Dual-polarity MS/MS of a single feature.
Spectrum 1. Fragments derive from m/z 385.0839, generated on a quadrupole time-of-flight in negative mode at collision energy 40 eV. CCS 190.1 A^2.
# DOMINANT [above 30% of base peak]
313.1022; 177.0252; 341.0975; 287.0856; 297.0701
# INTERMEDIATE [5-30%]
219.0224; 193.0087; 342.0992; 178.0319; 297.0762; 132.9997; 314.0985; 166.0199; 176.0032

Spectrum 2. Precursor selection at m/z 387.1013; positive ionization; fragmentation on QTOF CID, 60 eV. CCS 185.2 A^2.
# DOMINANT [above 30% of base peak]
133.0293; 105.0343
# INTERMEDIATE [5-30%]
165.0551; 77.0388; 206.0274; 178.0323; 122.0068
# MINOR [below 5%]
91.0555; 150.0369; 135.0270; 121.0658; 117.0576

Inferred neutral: 386.0912 from 385.0839 as [M-H]-, 386.0940 from 387.1013 as [M+H]+
Give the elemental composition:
C19H18N2O5S
Assign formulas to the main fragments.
from the [M-H]- precursor, 341.0975 C18H17N2O3S-; 313.1022 C17H17N2O2S-; 297.0701 C16H13N2O2S-; 287.0856 C15H15N2O2S-; 177.0252 C9H7NOS-
Structure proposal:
C(=O)(O)c1cc(CNC(=O)c2ccc3c(c2)NC(=O)C(C)S3)ccc1OC
